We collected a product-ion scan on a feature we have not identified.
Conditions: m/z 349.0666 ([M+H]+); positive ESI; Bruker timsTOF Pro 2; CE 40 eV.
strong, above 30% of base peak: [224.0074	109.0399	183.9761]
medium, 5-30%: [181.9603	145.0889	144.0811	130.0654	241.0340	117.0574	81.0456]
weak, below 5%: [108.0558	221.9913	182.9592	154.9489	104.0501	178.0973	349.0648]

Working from [M+H]+: M = 349.0666 - 1.0073 = 348.0593 Da.
Allowing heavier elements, C15H17BrN4O fits at +2.2 ppm (RDBE 9).
With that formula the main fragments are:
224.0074 C10H11BrN+, loss of C5H7N3O
183.9761 C7H7BrN+, loss of C8H11N3O
181.9603 C7H5BrN+, loss of C8H13N3O
145.0889 C10H11N+, loss of C5H7BrN3O
144.0811 C10H10N+, loss of C5H8BrN3O
130.0654 C9H8N+, loss of C6H10BrN3O
109.0399 C5H5N2O+, loss of C10H13BrN2
Suggested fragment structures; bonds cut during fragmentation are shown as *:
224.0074 *C1CCN(c2ccccc2Br)C1
145.0889 *c1ccccc1N1CCC(*)C1
144.0811 *c1ccccc1N1CCC(*)C1
109.0399 *C(=O)c1c[nH]c(C)n1
Formula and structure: C15H17BrN4O; Cc1nc(C(=O)NC2CCN(c3ccccc3Br)C2)c[nH]1
